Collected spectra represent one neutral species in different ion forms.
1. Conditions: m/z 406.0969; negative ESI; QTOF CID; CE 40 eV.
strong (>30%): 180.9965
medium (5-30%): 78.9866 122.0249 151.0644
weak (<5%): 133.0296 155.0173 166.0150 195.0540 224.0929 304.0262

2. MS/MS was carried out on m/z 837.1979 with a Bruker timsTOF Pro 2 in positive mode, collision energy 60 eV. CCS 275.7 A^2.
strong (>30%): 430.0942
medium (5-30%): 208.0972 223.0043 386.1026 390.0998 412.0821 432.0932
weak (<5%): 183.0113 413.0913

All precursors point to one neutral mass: 407.1042 from 406.0969 as [M-H]-, 407.1043 from 837.1979 as [2M+Na]+.
Formula: C19H21NO7S
Fragments: from the [2M+Na]+ precursor, 430.0942 C19H21NNaO7S+, 390.0998 C19H20NO6S+, 208.0972 C11H14NO3+
Smiles: CCOc1cc(NC(=O)c2ccccc2S(C)(=O)=O)c(C(=O)O)cc1OCC
